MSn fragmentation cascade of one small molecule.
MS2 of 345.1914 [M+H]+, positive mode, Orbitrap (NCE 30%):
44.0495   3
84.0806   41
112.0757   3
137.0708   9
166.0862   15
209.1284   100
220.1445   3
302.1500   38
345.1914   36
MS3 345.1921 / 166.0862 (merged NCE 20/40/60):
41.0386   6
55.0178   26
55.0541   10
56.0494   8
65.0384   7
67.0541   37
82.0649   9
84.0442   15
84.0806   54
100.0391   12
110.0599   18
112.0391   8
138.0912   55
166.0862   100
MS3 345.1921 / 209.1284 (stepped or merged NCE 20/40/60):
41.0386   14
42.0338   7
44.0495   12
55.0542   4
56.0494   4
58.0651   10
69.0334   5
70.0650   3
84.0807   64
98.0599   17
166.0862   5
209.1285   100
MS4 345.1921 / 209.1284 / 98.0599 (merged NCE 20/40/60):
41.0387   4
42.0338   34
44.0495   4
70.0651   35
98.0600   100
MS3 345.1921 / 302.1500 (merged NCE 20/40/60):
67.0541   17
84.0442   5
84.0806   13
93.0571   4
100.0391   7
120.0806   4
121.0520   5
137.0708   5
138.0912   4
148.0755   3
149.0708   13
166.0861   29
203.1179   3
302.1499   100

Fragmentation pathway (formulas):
C18H25N4O3+, minus C9H13N3O gives C9H12NO2+
C18H25N4O3+, minus C7H8N2O gives C11H17N2O2+, minus C6H9NO gives C5H8NO+
C18H25N4O3+, minus C2H5N gives C16H20N3O3+
FORMULA	C18H24N4O3
SMILES	CN1CC(C(=O)N2CCC(COc3ccc(C4CC4)nn3)C2)CC1=O
